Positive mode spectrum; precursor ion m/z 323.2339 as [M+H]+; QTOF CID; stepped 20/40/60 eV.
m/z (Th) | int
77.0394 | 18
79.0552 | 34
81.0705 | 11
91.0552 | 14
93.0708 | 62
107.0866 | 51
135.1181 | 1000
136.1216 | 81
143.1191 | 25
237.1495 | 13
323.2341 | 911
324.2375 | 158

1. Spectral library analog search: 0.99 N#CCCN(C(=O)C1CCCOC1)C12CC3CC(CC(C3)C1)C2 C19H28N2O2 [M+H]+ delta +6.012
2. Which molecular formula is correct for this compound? C18H30N2O3
3. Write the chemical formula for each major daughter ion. 135.1181 C10H15+, 107.0866 C8H11+, 93.0708 C7H9+, 79.0552 C6H7+
4. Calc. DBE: 5
5. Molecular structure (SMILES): O=C(N1CCN(CC(O)CO)CC1)C12CC3CC(CC(C3)C1)C2
